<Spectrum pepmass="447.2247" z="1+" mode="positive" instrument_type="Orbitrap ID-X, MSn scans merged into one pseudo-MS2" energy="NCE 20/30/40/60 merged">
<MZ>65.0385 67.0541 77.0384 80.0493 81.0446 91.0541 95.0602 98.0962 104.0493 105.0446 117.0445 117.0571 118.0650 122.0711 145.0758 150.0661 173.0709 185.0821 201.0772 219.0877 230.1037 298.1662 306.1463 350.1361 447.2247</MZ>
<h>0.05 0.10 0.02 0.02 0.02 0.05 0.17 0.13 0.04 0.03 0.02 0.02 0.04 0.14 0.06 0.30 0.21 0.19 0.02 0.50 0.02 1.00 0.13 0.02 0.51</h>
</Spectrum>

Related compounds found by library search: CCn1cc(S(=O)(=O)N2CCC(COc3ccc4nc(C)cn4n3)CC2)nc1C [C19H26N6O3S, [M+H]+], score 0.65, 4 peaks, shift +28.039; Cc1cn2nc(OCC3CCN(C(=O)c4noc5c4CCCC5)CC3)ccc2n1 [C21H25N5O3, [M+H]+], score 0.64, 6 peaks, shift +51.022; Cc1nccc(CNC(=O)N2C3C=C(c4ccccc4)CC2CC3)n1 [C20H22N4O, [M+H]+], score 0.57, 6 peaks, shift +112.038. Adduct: [M+H]+. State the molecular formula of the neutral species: C23H26N8O2. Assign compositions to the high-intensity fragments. 298.1662 C16H20N5O+, 185.0821 C10H9N4+, 173.0709 C10H9N2O+, 150.0661 C7H8N3O+, 122.0711 C6H8N3+, 98.0962 C6H12N+, 95.0602 C5H7N2+, 67.0541 C5H7+. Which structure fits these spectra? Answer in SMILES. Cc1cn2nc(OCC3CCN(C(=O)c4ccc(-n5nc(C)cc5C)nn4)CC3)ccc2n1.
